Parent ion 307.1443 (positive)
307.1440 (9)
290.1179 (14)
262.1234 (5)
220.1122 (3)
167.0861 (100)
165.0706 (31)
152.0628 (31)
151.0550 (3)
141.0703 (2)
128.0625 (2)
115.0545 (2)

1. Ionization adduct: [M+H]+
2. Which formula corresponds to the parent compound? C19H18N2O2
3. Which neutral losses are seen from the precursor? H3N (ammonia) to 290.1179
4. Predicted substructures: amide; benzene ring
5. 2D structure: Cc1oncc1NC(=O)CC(c1ccccc1)c1ccccc1
6. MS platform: Bruker timsTOF Pro 2
7. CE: stepped 20/40/60 eV
8. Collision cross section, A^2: 172.0
